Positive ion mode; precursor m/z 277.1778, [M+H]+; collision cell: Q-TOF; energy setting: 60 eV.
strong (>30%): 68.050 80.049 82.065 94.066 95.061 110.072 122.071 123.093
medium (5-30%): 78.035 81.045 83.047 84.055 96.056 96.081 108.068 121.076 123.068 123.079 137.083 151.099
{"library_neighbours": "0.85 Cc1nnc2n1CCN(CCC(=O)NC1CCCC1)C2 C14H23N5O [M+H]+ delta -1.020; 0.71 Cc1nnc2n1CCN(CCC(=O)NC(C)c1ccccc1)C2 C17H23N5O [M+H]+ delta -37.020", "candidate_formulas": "C13H20N6O (+2.4 ppm), C12H25ClN4O (-4.2 ppm), C18H22F2 (+5.7 ppm), C10H24N6OS (-9.8 ppm); 13 CHNOPSFCl formulas within 10 ppm", "formula": "C13H20N6O", "fragments": "122.071 C6H8N3+; 110.072 C5H8N3+; 68.050 C4H6N+", "smiles": "Cc1nnc2n1CCN(Cc1noc(CC(C)C)n1)C2", "name": "3-({3-methyl-5H,6H,7H,8H-[1,2,4]triazolo[4,3-a]pyrazin-7-yl}methyl)-5-(2-methylpropyl)-1,2,4-oxadiazole"}
